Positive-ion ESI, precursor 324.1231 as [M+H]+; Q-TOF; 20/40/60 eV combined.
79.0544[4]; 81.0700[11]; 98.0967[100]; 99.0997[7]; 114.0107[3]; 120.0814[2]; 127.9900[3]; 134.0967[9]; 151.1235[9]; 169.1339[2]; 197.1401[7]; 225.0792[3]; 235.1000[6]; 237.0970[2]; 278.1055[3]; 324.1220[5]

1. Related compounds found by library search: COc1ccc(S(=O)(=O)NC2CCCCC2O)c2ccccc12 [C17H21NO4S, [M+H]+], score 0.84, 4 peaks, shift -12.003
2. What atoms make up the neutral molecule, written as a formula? C14H18ClN5O2
3. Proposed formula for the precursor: C14H19ClN5O2+
4. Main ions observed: 151.1235 C9H15N2+; 98.0967 C6H12N+; 81.0700 C6H9+
5. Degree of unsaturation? 8
6. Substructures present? amide, alcohol, aryl chloride
7. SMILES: O=C(NC1CCCCC1n1cc(CO)nn1)c1cc(Cl)c[nH]1
